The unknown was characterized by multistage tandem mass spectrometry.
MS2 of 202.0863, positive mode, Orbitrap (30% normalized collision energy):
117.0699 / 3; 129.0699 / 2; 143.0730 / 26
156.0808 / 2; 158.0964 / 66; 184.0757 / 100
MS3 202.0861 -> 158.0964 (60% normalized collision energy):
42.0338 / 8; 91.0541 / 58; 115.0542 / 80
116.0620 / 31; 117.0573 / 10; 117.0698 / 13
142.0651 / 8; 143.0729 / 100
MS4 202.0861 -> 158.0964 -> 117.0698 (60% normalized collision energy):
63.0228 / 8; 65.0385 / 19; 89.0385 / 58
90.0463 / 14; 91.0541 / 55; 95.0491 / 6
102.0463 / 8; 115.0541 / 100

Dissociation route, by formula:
C12H12NO2+ -(CO2)-> C11H12N+ -(C2H3N)-> C9H9+
In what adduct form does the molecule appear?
[M+H]+
Determine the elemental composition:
C12H11NO2
Propose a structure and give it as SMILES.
c1cc(C(=O)O)c(-c2ccccc2)n1C
